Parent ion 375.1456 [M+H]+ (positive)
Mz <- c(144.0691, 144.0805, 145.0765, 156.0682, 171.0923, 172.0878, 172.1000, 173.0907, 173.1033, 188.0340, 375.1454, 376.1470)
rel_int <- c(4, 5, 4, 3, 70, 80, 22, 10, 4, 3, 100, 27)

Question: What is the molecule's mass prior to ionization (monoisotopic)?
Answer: 374.1379
Question: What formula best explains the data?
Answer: C21H18N4O3
Question: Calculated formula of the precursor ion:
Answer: C21H19N4O3+
Question: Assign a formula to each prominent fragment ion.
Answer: 172.1000 C11H12N2+; 172.0878 C10H10N3+; 171.0923 C11H11N2+; 145.0765 C9H9N2+; 144.0691 C9H8N2+
Question: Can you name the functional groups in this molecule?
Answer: amide, imide, benzene ring, imidazole
Question: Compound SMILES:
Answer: CC(NC(=O)c1ccc2c(c1)C(=O)N(C)C2=O)c1ccc(-n2ccnc2)cc1
Question: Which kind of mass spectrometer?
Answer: Bruker timsTOF Pro 2
Question: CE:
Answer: 40 eV
Question: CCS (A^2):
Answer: 204.2
